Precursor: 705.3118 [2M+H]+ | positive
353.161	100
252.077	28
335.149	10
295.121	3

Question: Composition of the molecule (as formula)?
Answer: C19H20N4O3
Question: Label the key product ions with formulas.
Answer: 353.161 C19H21N4O3+; 252.077 C14H10N3O2+
Question: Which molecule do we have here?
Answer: 3-{1-methyl-2-oxo-1H,2H,3H-imidazo[4,5-b]pyridin-6-yl}-N-[(1r,3s)-3-hydroxy-3-methylcyclobutyl]benzamide
Question: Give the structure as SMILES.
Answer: Cn1c(=O)[nH]c2ncc(-c3cccc(C(=O)NC4CC(C)(O)C4)c3)cc21
Question: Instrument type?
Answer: Bruker timsTOF Pro 2
Question: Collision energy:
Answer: stepped 20/40/60 eV
Question: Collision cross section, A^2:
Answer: 277.5
